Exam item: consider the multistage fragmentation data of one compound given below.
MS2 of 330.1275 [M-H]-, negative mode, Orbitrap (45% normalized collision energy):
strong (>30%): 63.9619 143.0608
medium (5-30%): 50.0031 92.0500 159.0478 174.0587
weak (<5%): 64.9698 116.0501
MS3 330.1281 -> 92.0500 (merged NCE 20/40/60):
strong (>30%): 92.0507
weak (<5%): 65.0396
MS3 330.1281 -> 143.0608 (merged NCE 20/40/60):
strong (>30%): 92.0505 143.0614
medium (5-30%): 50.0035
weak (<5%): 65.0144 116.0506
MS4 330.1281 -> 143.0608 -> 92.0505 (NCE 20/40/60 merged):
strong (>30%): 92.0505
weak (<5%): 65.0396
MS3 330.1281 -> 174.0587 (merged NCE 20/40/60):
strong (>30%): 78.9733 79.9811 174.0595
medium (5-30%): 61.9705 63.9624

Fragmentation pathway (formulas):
C17H20N3O2S- -(C8H13NO2S)-> C9H7N2- -(C3HN)-> C6H6N-
C17H20N3O2S- -(C10H8N2)-> C7H12NO2S-
FORMULA: C17H21N3O2S
SMILES: O=S(=O)(CC1CC2(CC2)C1)NCc1ccccc1-n1ccnc1
